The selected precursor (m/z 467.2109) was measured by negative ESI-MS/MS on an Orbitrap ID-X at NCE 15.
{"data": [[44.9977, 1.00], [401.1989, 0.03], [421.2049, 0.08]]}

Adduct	[M+HCOO]-
Formula	C24H27FN4O2
Precursor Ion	C25H28FN4O4-
Smiles	c1cccc(Cn2cc(CNC(=O)CN3CCC(F)(CO)C3)c(-c3ccccc3)n2)c1
